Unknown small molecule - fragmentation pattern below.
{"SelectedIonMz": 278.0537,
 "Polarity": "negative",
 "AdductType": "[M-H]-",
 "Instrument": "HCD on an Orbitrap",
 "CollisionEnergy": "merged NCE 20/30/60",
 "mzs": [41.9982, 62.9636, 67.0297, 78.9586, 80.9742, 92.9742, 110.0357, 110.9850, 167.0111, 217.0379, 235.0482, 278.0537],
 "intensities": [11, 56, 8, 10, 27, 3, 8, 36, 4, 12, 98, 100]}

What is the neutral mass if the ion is [M-H]-? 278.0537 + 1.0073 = 279.0610 Da.
For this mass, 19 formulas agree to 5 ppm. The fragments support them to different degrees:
C8H17ClF2NO3P +2.6 ppm, 52%
C6H16F2N3O3PS -3.0 ppm, 82%
C13H8F3N3O -3.5 ppm, 47%
C8H14N3O6P -3.7 ppm, 100%
C9H14ClN3O5 -4.4 ppm, 66%
Result: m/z 110.9850 explained (CH4O4P-, C8H14N3O6P); not explained (C6H16F2N3O3PS).
C8H14N3O6P is favoured by the fragmentation data (-3.7 ppm; RDBE 4).
Which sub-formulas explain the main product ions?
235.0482 C7H12N2O5P-, loss of CHNO
217.0379 C7H10N2O4P-, loss of CH3NO2
110.9850 CH4O4P-, loss of C7H9N3O2
80.9742 H2O3P-, loss of C8H11N3O3
78.9586 O3P-, loss of C8H13N3O3; metaphosphate
62.9636 O2P-, loss of C8H13N3O4
41.9982 CNO-, loss of C7H13N2O5P; cyanate
Cleavage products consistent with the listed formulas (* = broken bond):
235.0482 *c1ccn(CC(*)OCP(=O)(O)O)c(=O)n1
110.9850 *OCP(=O)(O)O
80.9742 *P(=O)(O)O
78.9586 *P(=O)(O)O
Output: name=Cidofovir; formula=C8H14N3O6P; smiles=P(=O)(O)(O)COC(CO)Cn1ccc(N)nc1=O
